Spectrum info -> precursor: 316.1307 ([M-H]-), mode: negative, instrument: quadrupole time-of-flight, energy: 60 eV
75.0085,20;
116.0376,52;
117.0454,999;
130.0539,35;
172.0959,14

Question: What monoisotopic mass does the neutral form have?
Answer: 317.1376
Question: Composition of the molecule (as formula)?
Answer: C16H19N3O4
Question: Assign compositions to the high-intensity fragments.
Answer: 117.0454 C7H5N2-
Question: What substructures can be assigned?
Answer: carboxylic acid; amide; pyridine; piperidine
Question: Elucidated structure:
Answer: O=C(O)COCC1CCN(C(=O)c2cc3cccnc3[nH]2)CC1
